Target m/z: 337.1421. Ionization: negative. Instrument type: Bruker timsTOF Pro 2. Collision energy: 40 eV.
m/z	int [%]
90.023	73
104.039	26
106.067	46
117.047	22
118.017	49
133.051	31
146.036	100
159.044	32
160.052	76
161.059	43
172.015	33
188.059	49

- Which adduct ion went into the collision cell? [M-H]-
- Formula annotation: C17H18N6O2
- Connectivity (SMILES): Cc1ccc(NC(=O)CN(C)C(=O)c2cnc3c(c2)nnn3C)cc1
